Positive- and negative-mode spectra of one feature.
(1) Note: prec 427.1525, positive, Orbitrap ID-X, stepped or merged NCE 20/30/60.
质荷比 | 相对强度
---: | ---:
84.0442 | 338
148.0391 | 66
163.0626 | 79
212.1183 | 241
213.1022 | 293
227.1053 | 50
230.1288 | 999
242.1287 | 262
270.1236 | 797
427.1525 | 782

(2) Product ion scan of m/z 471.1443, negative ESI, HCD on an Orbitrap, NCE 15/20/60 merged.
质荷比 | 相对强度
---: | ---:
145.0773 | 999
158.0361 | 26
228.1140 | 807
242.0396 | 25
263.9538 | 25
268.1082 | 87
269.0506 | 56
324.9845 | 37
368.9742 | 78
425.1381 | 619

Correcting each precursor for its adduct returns 426.1452 from 427.1525 as [M+H]+, 426.1461 from 471.1443 as [M+HCOO]-.
Determine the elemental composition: C22H23ClN4O3. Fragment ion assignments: from the [M+H]+ precursor, 270.1236 C15H16N3O2+, 242.1287 C14H16N3O+, 230.1288 C13H16N3O+, 213.1022 C13H13N2O+, 212.1183 C13H14N3+. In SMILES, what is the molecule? COc1ccc(NC(=O)Cn2c(Nc3cc(C)cc(C)c3)nc(C)cc2=O)cc1Cl.
